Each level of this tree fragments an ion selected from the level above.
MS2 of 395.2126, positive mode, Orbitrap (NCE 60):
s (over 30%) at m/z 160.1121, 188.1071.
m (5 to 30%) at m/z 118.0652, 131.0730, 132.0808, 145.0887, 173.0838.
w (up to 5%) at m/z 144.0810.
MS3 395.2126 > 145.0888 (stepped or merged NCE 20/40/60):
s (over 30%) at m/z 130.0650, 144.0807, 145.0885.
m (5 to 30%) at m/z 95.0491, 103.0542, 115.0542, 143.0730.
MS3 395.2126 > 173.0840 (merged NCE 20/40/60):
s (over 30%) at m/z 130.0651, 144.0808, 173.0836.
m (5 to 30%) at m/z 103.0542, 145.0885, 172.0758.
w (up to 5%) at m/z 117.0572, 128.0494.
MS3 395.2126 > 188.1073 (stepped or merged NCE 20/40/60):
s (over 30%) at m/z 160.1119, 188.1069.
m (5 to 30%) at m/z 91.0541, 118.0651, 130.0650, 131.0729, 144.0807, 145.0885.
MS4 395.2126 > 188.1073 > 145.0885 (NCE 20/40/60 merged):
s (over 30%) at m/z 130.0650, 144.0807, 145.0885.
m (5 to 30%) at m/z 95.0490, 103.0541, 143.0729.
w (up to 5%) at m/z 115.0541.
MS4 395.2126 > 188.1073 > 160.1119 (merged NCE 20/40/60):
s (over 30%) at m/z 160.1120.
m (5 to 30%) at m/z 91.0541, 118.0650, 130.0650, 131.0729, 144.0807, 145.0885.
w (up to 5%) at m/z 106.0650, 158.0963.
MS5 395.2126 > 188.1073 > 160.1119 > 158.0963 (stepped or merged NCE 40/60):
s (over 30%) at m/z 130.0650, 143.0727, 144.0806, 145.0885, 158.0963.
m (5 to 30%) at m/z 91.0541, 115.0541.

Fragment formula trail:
C24H28FN2O2+ -(C14H17FNO2)-> C10H11N+
C24H28FN2O2+ -(C13H17FNO)-> C11H11NO+
C24H28FN2O2+ -(C12H14FNO)-> C12H14NO+ -(C2H3O)-> C10H11N+
C24H28FN2O2+ -(C12H14FNO)-> C12H14NO+ -(CO)-> C11H14N+ -(H2)-> C11H12N+
ADDUCT: [M+H]+
FORMULA: C24H27FN2O2
SMILES: CC1(C)C(=O)N(CCN2CCC(C(=O)c3ccc(F)cc3)CC2)c2ccccc21
